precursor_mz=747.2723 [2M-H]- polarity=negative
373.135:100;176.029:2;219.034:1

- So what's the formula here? C18H22N4O3S
- Propose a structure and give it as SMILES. COC(=O)CC1(NC(=O)Nc2nc(-c3ccccc3)ns2)CCCCC1
- MS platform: Bruker timsTOF Pro 2
- Which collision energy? 20 eV
- CCS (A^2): 264.6
